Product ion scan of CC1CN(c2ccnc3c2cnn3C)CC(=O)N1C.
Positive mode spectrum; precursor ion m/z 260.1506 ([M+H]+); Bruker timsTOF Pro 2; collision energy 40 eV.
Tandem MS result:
72.0817;2 132.0566;4 133.0639;10 134.0721;11 147.0801;7 149.0830;12 150.0665;2 161.0828;100 173.0833;3 175.0991;10 188.0949;13 189.0782;8 189.1139;8 190.1125;2 218.1045;4 230.1409;2 260.1516;61
CCS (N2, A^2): 159.5
